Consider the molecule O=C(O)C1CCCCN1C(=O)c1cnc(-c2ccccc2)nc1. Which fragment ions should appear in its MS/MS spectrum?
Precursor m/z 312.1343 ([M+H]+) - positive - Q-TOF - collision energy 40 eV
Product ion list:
82.0295 332 C4H4NO+
84.0817 126 C5H10N+
104.0501 205
120.0817 198
128.0714 58 C6H10NO2+
137.1084 302
142.0659 213
155.0618 55 C10H7N2+
157.0769 76 C10H9N2+
163.0876 92
165.1030 107
183.0561 220 C11H7N2O+
185.0722 999 C11H9N2O+
201.0670 727 C11H9N2O2+
284.1397 68 C16H18N3O2+
312.1352 80 C17H18N3O3+
